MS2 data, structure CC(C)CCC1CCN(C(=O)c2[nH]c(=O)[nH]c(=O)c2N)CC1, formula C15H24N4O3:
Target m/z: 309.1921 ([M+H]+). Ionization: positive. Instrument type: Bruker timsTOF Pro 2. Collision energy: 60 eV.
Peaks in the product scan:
dominant, above 30% of base peak: [126.030 [C4H4N3O2+] 156.175 [C10H22N+]]
intermediate, 5-30%: [69.070 [C5H9+] 70.040 83.024 [C3H3N2O+] 109.004 [C4HN2O2+]]
minor, below 5%: [83.085 [C6H11+] 154.024 [C5H4N3O3+]]
Ion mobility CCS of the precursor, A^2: 181.4
